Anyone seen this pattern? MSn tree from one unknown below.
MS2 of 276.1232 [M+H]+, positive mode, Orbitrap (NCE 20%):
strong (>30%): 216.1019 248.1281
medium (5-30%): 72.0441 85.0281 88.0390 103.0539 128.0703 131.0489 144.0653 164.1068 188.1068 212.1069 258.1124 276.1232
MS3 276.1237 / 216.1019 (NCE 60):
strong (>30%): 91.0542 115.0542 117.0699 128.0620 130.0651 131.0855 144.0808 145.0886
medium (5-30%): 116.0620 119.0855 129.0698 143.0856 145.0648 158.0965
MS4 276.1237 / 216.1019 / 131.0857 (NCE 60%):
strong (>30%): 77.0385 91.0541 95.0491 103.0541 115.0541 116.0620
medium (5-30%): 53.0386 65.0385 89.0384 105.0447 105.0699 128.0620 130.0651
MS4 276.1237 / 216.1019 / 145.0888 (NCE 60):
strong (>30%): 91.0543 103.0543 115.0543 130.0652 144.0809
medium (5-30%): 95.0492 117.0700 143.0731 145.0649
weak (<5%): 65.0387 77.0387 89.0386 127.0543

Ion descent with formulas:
C15H18NO4+, minus C2H4O2 gives C13H14NO2+, minus C3H3O2 gives C10H11N+
Determine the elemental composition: C15H17NO4. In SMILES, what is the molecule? O=C(O)CC1CN(C(=O)C2Cc3ccccc32)CCO1. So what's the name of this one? 2-(4-{bicyclo[4.2.0]octa-1,3,5-triene-7-carbonyl}morpholin-2-yl)acetic acid.
